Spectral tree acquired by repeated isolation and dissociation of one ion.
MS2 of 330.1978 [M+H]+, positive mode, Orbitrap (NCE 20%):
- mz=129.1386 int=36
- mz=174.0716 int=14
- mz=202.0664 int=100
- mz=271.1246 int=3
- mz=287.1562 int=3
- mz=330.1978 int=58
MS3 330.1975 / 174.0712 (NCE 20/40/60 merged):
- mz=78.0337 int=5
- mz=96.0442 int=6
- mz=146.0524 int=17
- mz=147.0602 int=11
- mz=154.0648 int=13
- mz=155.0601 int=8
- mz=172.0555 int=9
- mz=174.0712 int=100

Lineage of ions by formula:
C19H25FN3O+, minus C8H16N2O gives C11H9FN+
Question: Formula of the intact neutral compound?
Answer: C19H24FN3O
Question: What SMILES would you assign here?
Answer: CCCN1CCN(C(=O)Cc2cccn2-c2ccc(F)cc2)CC1
Question: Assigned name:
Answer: 2-[1-(4-FLUOROPHENYL)-1H-PYRROL-2-YL]-1-(4-PROPYLPIPERAZIN-1-YL)ETHAN-1-ONE
